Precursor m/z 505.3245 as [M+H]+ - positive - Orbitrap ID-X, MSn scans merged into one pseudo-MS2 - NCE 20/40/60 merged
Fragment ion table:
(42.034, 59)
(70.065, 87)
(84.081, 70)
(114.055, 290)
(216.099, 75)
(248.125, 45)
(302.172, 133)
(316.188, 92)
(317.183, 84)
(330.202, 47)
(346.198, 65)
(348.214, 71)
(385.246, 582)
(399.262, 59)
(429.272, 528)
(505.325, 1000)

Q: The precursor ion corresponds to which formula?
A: C24H41N8O4+
Q: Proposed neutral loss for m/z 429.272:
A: C3H8O2
Q: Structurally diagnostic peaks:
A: 84.081 = tetrahydropyridinium (piperidine type)
Q: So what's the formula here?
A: C24H40N8O4
Q: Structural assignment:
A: OCCN(CCO)c1nc(N2CCCCC2)c2nc(N(CCO)CCO)nc(N3CCCCC3)c2n1
Q: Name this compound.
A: dipyridamole
Q: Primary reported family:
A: Apiaceae
